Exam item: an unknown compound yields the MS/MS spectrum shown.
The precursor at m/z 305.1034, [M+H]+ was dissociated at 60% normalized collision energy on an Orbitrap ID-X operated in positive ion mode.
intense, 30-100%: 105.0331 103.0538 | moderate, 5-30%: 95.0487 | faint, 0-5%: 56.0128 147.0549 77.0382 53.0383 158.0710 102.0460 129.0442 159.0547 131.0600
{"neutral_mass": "304.0960", "precursor_ion": "C17H13N4O2+", "formula": "C17H12N4O2", "rdbe": "14", "groups": "benzene ring, pyrimidine", "smiles": "c1cccc(-c2nnc(Cn3cnc4ccccc4c3=O)o2)c1"}
